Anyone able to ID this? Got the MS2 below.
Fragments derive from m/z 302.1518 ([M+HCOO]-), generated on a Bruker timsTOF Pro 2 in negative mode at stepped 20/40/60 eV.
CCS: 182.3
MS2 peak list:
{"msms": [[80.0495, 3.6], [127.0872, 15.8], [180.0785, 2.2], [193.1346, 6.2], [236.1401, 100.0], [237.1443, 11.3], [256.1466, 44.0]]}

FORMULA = C12H20FN3O2
GROUPS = lactam, urea, piperazine
SMILES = O=C(NC1CC(C)(F)C1)N1CCN(CC)C(=O)C1
